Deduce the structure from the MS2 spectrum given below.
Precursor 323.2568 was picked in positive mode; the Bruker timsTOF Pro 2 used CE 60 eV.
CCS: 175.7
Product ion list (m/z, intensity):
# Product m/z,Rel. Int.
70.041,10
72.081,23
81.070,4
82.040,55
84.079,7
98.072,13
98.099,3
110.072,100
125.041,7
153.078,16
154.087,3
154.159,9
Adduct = [M+H]+
Formula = C16H30N6O
Smiles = CCn1cnnc1CNC(=O)NCC(CC(C)C)N1CCCC1
